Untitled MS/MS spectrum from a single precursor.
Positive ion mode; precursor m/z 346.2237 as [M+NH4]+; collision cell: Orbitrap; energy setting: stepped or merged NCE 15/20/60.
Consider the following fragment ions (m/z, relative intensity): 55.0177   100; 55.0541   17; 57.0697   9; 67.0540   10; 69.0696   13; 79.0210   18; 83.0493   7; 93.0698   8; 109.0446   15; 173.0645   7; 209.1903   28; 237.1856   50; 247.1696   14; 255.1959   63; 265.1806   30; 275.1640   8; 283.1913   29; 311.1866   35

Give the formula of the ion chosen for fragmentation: C17H32NO6+
Q: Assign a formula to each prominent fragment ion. 255.1959 C15H27O3+, 237.1856 C15H25O2+, 55.0177 C3H3O+
Marker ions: 57.0697 = butyl cation
Provide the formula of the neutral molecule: C17H28O6
Calc. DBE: 4
What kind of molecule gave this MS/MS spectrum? Tricarboxylic acids and derivatives
Common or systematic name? Spiculisporic acid
What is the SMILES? CCCCCCCCCCC(C(=O)O)C1(C(=O)O)CCC(=O)O1
